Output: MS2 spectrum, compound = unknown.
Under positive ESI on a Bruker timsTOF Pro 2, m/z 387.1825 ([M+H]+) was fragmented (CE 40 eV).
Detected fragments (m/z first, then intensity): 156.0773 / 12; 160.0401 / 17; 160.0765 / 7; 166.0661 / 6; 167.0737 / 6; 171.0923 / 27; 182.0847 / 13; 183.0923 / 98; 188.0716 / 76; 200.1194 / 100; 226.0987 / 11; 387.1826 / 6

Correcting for [M+H]+, the parent compound comes out at 387.1825 - 1.0073 = 386.1752 Da.
The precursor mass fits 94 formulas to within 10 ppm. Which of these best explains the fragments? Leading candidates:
C20H23FN4O3 -0.5 ppm, 100%
C14H24FN8O2P +2.2 ppm, 100%
C23H22N4O2 +2.5 ppm, 100%
C13H20F2N10O2 +3.5 ppm, 95%
Tied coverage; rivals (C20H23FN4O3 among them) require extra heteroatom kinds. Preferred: C23H22N4O2, +2.5 ppm, RDBE 15.
The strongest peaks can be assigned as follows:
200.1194 C12H14N3+, loss of C11H9NO2
188.0716 C11H10NO2+, loss of C12H13N3
183.0923 C12H11N2+, loss of C11H12N2O2
171.0923 C11H11N2+, loss of C12H12N2O2
160.0401 C9H6NO2+, loss of C14H17N3
Substructures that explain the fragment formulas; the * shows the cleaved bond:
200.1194 *N1CCc2c(cnn2-c2ccccc2)C1
188.0716 *C(=O)c1cc2ccc(OCC)cc2[nH]1
183.0923 *CCc1c(C*)cnn1-c1ccccc1
160.0401 *Oc1ccc2cc(C(*)=O)[nH]c2c1
Spectrum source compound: CCOc1ccc2cc(C(=O)N3CCc4c(cnn4-c4ccccc4)C3)[nH]c2c1, C23H22N4O2.
